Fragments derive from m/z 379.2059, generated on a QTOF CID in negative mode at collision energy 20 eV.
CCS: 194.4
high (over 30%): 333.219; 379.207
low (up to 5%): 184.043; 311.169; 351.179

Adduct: [M-H]-
Neutral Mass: 380.2134
Formula: C20H32N2O3S
Smiles: CCC(C)(C)C1CCC(NC(=O)CN2C(=O)CC3(CCSC3)C2=O)CC1
